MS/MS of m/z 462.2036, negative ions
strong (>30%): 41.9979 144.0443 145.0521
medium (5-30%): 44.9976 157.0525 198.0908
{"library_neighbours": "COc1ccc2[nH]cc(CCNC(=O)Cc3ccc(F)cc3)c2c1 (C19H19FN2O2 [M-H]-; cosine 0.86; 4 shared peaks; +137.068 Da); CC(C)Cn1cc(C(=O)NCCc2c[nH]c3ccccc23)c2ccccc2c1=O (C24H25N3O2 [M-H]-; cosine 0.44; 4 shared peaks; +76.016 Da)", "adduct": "[M+HCOO]-", "neutral_mass": "417.2052", "formula": "C25H27N3O3", "precursor_ion": "C26H28N3O5-", "fragments": "41.9979 CNO-", "diagnostic_ions": "41.9979 = cyanate", "rdbe": "14", "smiles": "COc1ccc2[nH]cc(CCNC(=O)c3cn(CC(C)C)c(=O)c4ccccc34)c2c1", "instrument": "Orbitrap ID-X", "collision_energy": "60% (normalized)"}
